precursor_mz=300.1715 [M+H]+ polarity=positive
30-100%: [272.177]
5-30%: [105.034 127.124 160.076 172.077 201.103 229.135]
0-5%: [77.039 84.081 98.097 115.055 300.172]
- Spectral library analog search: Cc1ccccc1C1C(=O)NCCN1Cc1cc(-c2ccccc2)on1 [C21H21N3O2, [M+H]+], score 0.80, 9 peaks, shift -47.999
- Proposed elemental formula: C17H21N3O2
- Give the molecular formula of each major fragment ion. 272.177 C16H22N3O+, 229.135 C14H17N2O+, 201.103 C12H13N2O+, 172.077 C11H10NO+, 160.076 C10H10NO+, 127.124 C7H15N2+, 98.097 C6H12N+, 84.081 C5H10N+
- Structurally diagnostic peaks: 77.039 = phenyl
- Double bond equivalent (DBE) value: 9
- Structural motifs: lactam; tertiary amine; benzene ring; piperazine
- Candidate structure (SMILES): CC(C)C1C(=O)NCCN1Cc1cc(-c2ccccc2)on1
- Compound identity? 4-[(5-phenyl-1,2-oxazol-3-yl)methyl]-3-(propan-2-yl)piperazin-2-one
- Instrument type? Bruker timsTOF Pro 2
- Energy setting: stepped 20/40/60 eV
- CCS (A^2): 174.2
